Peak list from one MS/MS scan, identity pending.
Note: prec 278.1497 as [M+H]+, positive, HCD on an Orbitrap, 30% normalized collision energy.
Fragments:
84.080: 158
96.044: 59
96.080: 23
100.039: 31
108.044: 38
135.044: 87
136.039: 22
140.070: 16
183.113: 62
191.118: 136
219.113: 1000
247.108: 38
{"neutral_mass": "277.1426", "diagnostic_ions": "84.080 = tetrahydropyridinium (piperidine type)", "formula": "C14H19N3O3", "groups": "amide; pyridine; piperidine", "smiles": "CNC(=O)C1CCCCN1C(=O)COc1cccnc1"}
